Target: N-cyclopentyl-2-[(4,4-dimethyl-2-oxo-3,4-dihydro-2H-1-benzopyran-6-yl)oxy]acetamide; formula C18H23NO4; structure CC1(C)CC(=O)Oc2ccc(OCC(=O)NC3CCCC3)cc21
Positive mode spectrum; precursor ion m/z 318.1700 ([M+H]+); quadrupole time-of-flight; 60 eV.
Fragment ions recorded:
105.070:100 133.065:60 79.055:43 77.039:39 103.055:36 135.044:34 107.050:28 150.067:24 91.055:23 121.065:20 149.059:19 177.056:12 95.050:11 123.045:9 115.055:9 117.070:8 135.081:8 93.070:7 132.057:7 93.034:5
Ion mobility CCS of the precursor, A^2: 189.3
